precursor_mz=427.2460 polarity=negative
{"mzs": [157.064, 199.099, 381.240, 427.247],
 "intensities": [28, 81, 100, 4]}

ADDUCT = [M+HCOO]-
FORMULA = C21H30N6O
FRAGMENTS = 381.240 C21H29N6O-; 199.099 C11H11N4-
SMILES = CCCN1CCC(CNC(=O)N2CCn3c(nnc3-c3ccccc3)C2)CC1
NAME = 3-phenyl-N-[(1-propylpiperidin-4-yl)methyl]-5H,6H,7H,8H-[1,2,4]triazolo[4,3-a]pyrazine-7-carboxamide
INSTRUMENT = Bruker timsTOF Pro 2
COLLISION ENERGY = 20/40/60 eV combined
CCS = 214.0
